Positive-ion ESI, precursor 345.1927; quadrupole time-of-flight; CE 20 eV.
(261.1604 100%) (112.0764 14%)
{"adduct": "[M+H]+", "candidate_formulas": "C18H24N4O3 (+1.7 ppm), C9H29N8O2PS (-5.1 ppm), C18H24F4N2 (-6.2 ppm); 43 CHNOPSFCl formulas within 10 ppm", "formula": "C18H24N4O3", "fragments": "261.1604 C15H21N2O2+, 112.0764 C6H10NO+", "groups": "amide, tertiary amine, benzene ring, morpholine", "smiles": "Cc1cccc(CNC(=O)CN2CCOC(C)C2c2nc(C)no2)c1"}
